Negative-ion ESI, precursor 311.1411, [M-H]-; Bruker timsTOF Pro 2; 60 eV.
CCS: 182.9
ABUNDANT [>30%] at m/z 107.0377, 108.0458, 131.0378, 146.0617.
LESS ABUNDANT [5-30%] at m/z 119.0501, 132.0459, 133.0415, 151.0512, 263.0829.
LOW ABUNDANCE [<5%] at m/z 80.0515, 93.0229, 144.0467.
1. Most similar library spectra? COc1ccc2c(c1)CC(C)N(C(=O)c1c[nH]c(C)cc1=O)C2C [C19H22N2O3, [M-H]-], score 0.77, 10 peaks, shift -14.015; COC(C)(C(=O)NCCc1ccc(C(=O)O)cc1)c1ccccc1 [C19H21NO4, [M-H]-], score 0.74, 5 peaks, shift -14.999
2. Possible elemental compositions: C11H20N8OS (+1.0 ppm), C18H20N2O3 (+3.2 ppm), C9H25N6O2PS (-4.3 ppm), C15H24ClF3O (+5.1 ppm), C13H26FO5P (-5.8 ppm); 37 CHNOPSFCl formulas within 10 ppm
3. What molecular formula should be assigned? C18H20N2O3
4. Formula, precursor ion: C18H19N2O3-
5. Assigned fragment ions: 151.0512 C7H7N2O2-; 146.0617 C9H8NO-; 133.0415 C7H5N2O-; 108.0458 C6H6NO-; 107.0377 C6H5NO-
6. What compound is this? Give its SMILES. CCOc1ccc2c(c1)CN(C(=O)c1c[nH]c(C)cc1=O)CC2
